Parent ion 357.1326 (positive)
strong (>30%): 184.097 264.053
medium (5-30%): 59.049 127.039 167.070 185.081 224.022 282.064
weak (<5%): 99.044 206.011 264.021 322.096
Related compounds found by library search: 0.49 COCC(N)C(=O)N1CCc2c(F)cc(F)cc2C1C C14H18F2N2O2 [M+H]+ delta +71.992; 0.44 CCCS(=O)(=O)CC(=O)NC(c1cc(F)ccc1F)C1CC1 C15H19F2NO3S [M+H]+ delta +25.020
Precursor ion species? [M+NH4]+
Q: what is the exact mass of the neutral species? 339.0988
Formula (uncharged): C12H21NO8S
What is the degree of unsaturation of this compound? 3
Functional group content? sulfonamide
Inferred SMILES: CC1(C)OC2COC3(COS(N)(=O)=O)OC(C)(C)OC3C2O1
What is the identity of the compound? topiramate
Instrument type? Orbitrap ID-X
Which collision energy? NCE 20%
